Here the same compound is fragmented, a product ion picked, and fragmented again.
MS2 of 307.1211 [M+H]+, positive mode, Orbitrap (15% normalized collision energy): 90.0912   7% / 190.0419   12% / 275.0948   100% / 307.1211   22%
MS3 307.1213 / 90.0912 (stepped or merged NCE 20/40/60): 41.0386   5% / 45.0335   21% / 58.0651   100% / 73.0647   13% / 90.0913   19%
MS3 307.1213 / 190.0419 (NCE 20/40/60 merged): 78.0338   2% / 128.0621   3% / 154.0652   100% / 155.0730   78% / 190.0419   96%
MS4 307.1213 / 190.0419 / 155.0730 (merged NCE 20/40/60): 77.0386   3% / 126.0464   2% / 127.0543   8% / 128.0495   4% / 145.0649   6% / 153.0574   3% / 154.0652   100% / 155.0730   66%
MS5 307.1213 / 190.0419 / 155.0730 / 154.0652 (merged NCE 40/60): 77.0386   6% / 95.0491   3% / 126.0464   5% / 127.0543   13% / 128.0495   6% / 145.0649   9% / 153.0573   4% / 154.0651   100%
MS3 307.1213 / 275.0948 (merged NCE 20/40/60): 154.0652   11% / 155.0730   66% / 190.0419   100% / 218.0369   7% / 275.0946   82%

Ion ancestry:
C16H20ClN2O2+, minus C12H8ClNO gives C4H12NO+
C16H20ClN2O2+, minus C5H11NO2 gives C11H9ClN+, minus Cl gives C11H9N+, minus H gives C11H8N+
C16H20ClN2O2+, minus CH4O gives C15H16ClN2O+
Question: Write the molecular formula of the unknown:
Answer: C16H19ClN2O2
Question: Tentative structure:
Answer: COCCCNC(=O)Cc1cccn1-c1cccc(Cl)c1
Question: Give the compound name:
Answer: 2-[1-(3-chlorophenyl)-1H-pyrrol-2-yl]-N-(3-methoxypropyl)acetamide
